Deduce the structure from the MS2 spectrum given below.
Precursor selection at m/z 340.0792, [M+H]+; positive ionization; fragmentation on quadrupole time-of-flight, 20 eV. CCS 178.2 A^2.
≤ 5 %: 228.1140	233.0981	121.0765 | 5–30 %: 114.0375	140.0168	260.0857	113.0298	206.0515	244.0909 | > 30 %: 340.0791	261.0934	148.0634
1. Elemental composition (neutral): C14H17N3O3S2
2. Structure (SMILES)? CCc1ncc(C(=O)Nc2ccccc2N(C)S(C)(=O)=O)s1
3. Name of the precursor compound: 2-ethyl-N-[2-(N-methylmethanesulfonamido)phenyl]-1,3-thiazole-5-carboxamide
